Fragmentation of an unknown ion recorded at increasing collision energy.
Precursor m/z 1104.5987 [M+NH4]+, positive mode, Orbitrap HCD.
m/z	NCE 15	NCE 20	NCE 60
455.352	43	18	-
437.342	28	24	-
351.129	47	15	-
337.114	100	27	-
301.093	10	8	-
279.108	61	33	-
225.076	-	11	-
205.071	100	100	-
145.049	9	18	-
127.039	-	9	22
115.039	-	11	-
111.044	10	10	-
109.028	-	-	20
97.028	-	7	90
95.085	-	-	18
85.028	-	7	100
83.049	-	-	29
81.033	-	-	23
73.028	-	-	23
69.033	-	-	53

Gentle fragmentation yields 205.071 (C8H13O6+) as the main ion, while stronger fragmentation makes 85.028 (C4H5O2+) the main ion.
- Give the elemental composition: C54H86O22
- Molecule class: Prenol lipids / Terpene glycosides
- SMILES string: CC(=O)OC1C(O)COC(OC2C(C)OC(OC3C(OC4C(OC5CCC6(C)C(CCC7(C)C6CC=C6C8CC(C)(C)CCC8(C(=O)O)CCC67C)C5(C)CO)OC(CO)C(O)C4O)OCC(O)C3O)C(O)C2O)C1O
